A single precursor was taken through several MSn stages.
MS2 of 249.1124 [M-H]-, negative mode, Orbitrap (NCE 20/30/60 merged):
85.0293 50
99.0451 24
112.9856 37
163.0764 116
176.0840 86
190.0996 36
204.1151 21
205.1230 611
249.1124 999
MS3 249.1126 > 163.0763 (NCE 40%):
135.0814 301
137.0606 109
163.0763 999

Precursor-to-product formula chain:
C14H17O4- -(C4H6O2)-> C10H11O2-
1. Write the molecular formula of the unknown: C14H18O4
2. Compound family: Benzopyrans / 1-benzopyrans
3. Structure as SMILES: Cc1c(C)c2c(c(C)c1O)CCC(C)(C(=O)O)O2
4. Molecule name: Trolox
